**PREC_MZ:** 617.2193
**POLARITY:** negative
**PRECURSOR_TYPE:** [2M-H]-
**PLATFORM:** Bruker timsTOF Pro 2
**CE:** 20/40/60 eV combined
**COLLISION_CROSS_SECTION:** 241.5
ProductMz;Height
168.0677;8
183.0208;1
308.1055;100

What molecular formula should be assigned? C16H20ClNO3. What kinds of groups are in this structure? carboxylic acid; amide; benzene ring; aryl chloride. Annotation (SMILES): Cc1cc(Cl)c(C(=O)NC2CCC(C(=O)O)CC2)cc1C. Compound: 4-(2-chloro-4,5-dimethylbenzamido)cyclohexane-1-carboxylic acid.
